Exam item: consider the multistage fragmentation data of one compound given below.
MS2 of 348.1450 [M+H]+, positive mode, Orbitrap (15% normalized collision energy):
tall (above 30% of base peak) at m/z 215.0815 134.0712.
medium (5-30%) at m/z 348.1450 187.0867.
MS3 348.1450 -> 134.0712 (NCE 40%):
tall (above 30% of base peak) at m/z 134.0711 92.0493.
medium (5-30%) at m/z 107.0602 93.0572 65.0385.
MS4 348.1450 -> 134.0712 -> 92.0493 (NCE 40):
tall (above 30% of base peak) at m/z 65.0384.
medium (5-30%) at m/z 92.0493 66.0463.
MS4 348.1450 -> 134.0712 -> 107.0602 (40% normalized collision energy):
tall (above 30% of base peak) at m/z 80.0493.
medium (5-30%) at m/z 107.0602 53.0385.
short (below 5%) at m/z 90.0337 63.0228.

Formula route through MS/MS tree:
C19H18N5O2+ -(C12H10N2O2)-> C7H8N3+ -(CH2N2)-> C6H6N+
C19H18N5O2+ -(C12H10N2O2)-> C7H8N3+ -(CHN)-> C6H7N2+
Q: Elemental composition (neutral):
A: C19H17N5O2
Q: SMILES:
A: CCC(C(=O)Nc1nc2ccccc2[nH]1)n1cnc2ccccc2c1=O
